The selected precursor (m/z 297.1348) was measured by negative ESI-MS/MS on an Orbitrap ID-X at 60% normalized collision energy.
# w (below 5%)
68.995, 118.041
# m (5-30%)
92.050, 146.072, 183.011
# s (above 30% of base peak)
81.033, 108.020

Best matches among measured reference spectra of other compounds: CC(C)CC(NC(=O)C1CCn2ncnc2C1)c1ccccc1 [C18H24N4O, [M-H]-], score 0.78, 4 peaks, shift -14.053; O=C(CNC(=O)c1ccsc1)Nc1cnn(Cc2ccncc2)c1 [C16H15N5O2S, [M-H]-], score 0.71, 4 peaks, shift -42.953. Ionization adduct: [M-H]-. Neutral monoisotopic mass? 298.1430. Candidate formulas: C11H19ClN8 (-0.1 ppm), C9H15FN10O (+2.2 ppm), C16H18N4O2 (-3.0 ppm); 14 CHNOPSFCl formulas within 5 ppm. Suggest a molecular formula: C16H18N4O2. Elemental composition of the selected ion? C16H17N4O2-. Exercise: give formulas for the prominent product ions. 146.072 C8H8N3-, 118.041 C6H4N3-, 108.020 C4H2N3O-, 92.050 C6H6N-, 81.033 C3H3N3-. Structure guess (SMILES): O=C(Nc1cnn(Cc2ccncc2)c1)C1CC12CCOC2.
